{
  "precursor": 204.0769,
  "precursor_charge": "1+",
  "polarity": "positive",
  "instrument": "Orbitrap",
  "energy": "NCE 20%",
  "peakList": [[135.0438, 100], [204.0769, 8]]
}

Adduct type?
[M+H]+
Possible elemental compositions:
C10H9N3O2 (+0.7 ppm), C5H12F3N3S (-3.8 ppm), C7H10FN3O3 (-4.9 ppm), C5H10ClN7 (+4.9 ppm); 5 CHNOPSFCl formulas within 5 ppm
Assigned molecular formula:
C10H9N3O2
PRECURSOR_FORMULA:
C10H10N3O2+
Interpreted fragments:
135.0438 C8H7O2+
Substructure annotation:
carboxylic acid, benzene ring
Top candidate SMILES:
c1ccc(Cn2ccnn2)cc1C(=O)O
